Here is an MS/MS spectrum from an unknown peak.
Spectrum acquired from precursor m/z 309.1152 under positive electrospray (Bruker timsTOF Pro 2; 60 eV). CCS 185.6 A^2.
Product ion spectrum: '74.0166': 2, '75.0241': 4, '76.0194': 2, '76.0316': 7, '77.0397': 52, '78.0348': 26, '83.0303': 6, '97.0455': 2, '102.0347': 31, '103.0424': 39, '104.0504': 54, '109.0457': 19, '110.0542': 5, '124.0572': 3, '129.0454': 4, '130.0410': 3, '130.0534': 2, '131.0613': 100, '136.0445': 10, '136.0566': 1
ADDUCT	[M+H]+
NEUTRAL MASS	308.1073
PRECURSOR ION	C17H14FN4O+
FRAGMENTS	136.0445 C7H5FN2+; 110.0542 C7H7F+; 109.0457 C7H6F+
DIAGNOSTIC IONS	109.0457 = fluorobenzyl
FORMULA	C17H13FN4O
RDBE	13
GROUPS	aniline nitrogen, nitrile, benzene ring, aryl fluoride
NAME	4-({[3-(3-fluoro-4-methylphenyl)-1,2,4-oxadiazol-5-yl]methyl}amino)benzonitrile
SMILES	n1oc(CNc2ccc(C#N)cc2)nc1-c1ccc(C)c(F)c1
